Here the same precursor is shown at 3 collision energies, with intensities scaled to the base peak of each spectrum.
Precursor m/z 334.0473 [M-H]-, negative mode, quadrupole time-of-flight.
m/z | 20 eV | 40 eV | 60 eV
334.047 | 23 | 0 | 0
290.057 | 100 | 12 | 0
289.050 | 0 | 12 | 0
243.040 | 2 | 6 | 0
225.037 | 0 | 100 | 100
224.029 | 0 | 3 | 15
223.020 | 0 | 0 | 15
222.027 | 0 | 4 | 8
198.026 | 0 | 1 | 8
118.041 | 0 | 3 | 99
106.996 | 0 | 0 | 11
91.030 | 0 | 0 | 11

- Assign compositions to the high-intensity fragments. 290.057 C14H10F2N3S-; 289.050 C14H9F2N3S-; 224.029 C12H6N3S-; 91.030 C5H3N2-
- What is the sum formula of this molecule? C15H11F2N3O2S
- Structural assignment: O=C(O)c1ccc2nc(C=Cc3cnn(CC(F)F)c3)sc2c1
